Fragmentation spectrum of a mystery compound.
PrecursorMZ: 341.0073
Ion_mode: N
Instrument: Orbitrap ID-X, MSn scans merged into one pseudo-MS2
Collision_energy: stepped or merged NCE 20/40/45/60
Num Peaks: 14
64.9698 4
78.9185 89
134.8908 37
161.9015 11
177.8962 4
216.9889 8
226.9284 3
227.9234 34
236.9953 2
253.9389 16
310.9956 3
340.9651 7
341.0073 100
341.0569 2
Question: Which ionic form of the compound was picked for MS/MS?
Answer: [M-H]-
Question: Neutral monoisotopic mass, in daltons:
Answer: 342.0150
Question: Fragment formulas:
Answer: 253.9389 C8H5BrN3S-, 227.9234 C6H3BrN3S-, 78.9185 Br-
Question: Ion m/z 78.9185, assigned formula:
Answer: Br-
Question: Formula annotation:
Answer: C12H15BrN4OS
Question: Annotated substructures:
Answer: tertiary amine; morpholine; thiophene; pyrimidine; aryl bromide
Question: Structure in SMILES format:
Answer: Brc1cc2ncnc(NCCN3CCOCC3)c2s1
